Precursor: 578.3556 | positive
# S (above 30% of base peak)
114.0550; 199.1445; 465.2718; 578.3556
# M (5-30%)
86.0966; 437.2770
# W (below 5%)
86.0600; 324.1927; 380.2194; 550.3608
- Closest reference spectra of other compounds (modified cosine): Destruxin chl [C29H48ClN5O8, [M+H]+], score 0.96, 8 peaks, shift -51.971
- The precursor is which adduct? [M+H]+
- Monoisotopic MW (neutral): 577.3475
- Candidate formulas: C21H49ClFN9O6 (+0.8 ppm), C29H47N5O7 (+1.3 ppm), C25H52FNO12 (+1.7 ppm), C38H44FN3O (+2.6 ppm), C28H56N3O3PS2 (-3.0 ppm); 104 CHNOPSFCl formulas within 5 ppm
- Anyone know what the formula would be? C29H47N5O7
- Elemental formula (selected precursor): C29H48N5O7+
- Structure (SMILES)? C=CCC1OC(=O)CCNC(=O)C(C)N(C)C(=O)C(C(C)C)N(C)C(=O)C(C(C)CC)NC(=O)C2CCCN2C1=O
- Exam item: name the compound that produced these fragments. Destruxin A
- Which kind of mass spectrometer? Orbitrap ID-X
- Collision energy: NCE 20
